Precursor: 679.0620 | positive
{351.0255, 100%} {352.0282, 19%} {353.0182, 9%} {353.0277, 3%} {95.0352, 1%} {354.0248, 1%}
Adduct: [2M+Na]+
Formula: C13H13FN2O3S2
Precursor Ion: C26H26F2N4NaO6S4+
Instrument: Bruker timsTOF Pro 2
Collision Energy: 40 eV
Ccs: 250.5
